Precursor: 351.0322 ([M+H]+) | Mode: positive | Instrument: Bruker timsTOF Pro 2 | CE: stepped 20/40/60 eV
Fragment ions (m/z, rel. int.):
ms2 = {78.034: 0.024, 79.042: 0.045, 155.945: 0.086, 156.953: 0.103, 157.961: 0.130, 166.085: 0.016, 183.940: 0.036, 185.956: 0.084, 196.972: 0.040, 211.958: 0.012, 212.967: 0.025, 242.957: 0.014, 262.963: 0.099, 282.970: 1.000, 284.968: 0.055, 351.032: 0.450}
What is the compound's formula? C13H14BrF3N2O. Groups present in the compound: amide, pyridine, trifluoromethyl, aryl bromide. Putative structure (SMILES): CC(C1CC1)N(CC(F)(F)F)C(=O)c1cncc(Br)c1. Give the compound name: 5-bromo-N-(1-cyclopropylethyl)-N-(2,2,2-trifluoroethyl)pyridine-3-carboxamide.
